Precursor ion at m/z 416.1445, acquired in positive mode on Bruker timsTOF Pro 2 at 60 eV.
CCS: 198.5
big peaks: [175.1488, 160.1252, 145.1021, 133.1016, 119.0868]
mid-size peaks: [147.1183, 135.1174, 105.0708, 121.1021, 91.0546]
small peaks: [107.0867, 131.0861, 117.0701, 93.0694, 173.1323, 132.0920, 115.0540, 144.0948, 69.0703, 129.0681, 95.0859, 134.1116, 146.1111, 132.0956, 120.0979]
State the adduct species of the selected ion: [M+Na]+
Empirical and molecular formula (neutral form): C19H27N3O2S2
Please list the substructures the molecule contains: aniline nitrogen; benzene ring; pyrrolidine
Proposed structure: C1CCN(c2nnc(S(=O)(=O)Cc3c(C)cc(C(C)(C)C)cc3C)s2)C1
